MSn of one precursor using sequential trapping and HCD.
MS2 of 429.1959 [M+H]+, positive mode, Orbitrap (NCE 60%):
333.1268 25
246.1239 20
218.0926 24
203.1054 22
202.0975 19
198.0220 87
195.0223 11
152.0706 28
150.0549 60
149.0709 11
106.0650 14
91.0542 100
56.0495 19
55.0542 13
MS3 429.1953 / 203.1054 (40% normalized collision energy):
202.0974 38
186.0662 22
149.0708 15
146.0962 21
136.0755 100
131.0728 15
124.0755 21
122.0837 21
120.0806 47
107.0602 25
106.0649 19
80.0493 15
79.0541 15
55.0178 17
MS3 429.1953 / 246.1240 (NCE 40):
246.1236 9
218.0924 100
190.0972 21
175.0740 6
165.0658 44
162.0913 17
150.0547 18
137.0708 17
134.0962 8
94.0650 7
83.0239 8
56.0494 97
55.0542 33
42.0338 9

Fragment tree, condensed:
C22H29N4O3S+, minus C11H16NO2S gives C11H13N3O+
FORMULA: C22H28N4O3S
SMILES: CCN(Cc1ccccc1)S(=O)(=O)c1c(C)c(-c2nnc(C3CCC3)o2)n(C)c1C
